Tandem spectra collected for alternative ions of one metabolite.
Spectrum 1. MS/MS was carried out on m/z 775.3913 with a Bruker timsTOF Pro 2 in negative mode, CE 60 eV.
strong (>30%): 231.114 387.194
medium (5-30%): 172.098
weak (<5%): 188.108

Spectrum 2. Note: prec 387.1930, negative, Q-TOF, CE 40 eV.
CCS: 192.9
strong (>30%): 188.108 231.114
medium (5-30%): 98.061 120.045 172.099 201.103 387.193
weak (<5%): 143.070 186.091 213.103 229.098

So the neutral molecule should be 388.1993 from 775.3913 as [2M-H]-; 388.2003 from 387.1930 as [M-H]-.
formula	C21H28N2O5
fragments	from the [2M-H]- precursor, 387.194 C21H27N2O5-, 231.114 C13H15N2O2-, 188.108 C12H14NO-, 172.098 C8H14NO3-
smiles	O=C(NCC(C(=O)O)C1CCOCC1)C1CCCN(C(=O)c2ccccc2)C1
name	3-[(1-benzoylpiperidin-3-yl)formamido]-2-(oxan-4-yl)propanoic acid
